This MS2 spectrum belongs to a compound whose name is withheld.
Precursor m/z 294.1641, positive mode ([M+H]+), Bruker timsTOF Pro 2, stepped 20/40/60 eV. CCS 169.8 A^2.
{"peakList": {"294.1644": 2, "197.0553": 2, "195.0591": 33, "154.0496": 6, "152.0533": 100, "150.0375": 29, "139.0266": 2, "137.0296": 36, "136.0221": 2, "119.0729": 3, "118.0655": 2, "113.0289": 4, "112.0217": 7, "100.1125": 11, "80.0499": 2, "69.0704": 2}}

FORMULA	C15H23N3OS
SMILES	O=C(NC(c1nc(C)cs1)C1CC1)N(C)CC1CCC1
NAME	3-(cyclobutylmethyl)-1-[cyclopropyl(4-methyl-1,3-thiazol-2-yl)methyl]-3-methylurea
